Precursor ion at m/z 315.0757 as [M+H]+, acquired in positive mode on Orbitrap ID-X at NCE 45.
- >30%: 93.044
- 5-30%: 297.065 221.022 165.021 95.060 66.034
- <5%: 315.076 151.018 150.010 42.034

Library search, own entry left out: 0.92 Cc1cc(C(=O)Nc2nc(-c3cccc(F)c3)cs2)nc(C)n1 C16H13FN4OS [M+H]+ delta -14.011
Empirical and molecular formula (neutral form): C14H11ClN6O
Count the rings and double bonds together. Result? 12
Structure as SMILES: Cc1nccc(C(=O)Nc2ccn(-c3ncccc3Cl)n2)n1
